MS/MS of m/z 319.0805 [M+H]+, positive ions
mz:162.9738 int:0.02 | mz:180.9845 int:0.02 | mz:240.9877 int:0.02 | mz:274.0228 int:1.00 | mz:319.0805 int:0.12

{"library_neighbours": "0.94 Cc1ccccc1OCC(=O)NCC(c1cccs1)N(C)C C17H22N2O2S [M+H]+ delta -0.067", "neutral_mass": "318.0732", "formula": "C16H19BrN2", "precursor_ion": "C16H20BrN2+", "fragments": "274.0228 C14H13BrN+", "class": "Pyridines and derivatives / Pheniramines", "groups": "tertiary amine, benzene ring, pyridine, aryl bromide", "smiles": "c1(Br)ccc(C(CCN(C)C)c2ccccn2)cc1", "name": "Brompheniramine", "instrument": "Orbitrap ID-X", "collision_energy": "15% (normalized)"}
